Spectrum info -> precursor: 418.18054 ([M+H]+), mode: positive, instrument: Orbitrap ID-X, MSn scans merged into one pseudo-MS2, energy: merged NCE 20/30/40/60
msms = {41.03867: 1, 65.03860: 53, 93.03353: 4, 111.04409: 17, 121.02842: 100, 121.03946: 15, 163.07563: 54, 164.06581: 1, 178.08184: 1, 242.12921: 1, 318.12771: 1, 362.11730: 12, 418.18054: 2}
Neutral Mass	417.1722
Formula	C21H27N3O4S
Fragments	362.11730 C17H20N3O4S+; 163.07563 C10H11O2+; 121.02842 C7H5O2+; 111.04409 C6H7O2+; 65.03860 C5H5+
Neutral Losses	C4H8 (butene) to 362.11730
Smiles	CC(C)Oc1ccc(C(=O)Nc2nc3c(s2)CN(C(=O)OC(C)(C)C)CC3)cc1
Name	autogramin-2
